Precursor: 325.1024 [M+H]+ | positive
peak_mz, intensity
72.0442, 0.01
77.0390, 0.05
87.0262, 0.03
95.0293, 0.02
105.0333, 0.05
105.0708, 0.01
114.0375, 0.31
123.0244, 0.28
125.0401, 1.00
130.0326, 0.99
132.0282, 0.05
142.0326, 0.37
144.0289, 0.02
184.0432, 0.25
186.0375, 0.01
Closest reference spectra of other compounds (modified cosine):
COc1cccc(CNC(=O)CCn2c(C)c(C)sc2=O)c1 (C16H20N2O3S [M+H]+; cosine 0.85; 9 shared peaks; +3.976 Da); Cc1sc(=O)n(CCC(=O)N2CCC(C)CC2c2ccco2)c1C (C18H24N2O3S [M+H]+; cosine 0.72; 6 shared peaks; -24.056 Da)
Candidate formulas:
C10H20F4N2OS2 (-0.6 ppm), C7H19ClF2N6O2S (+1.4 ppm), C15H17FN2O3S (+2.3 ppm), C16H10F2N6 (+5.0 ppm), C8H14F2N8O2S (+7.0 ppm); 76 CHNOPSFCl formulas within 10 ppm
What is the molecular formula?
C15H17FN2O3S
Annotate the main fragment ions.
184.0432 C8H10NO2S+, 142.0326 C6H8NOS+, 130.0326 C5H8NOS+, 125.0401 C7H6FO+, 123.0244 C7H4FO+, 114.0375 C5H8NS+, 105.0333 C7H5O+, 77.0390 C6H5+
Can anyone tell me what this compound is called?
3-(4,5-dimethyl-2-oxo-2,3-dihydro-1,3-thiazol-3-yl)-N-[(3-fluoro-4-hydroxyphenyl)methyl]propanamide
Structure, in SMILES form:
Cc1sc(=O)n(CCC(=O)NCc2ccc(O)c(F)c2)c1C
Which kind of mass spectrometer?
Bruker timsTOF Pro 2
Collision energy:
40 eV
Collision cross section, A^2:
177.7
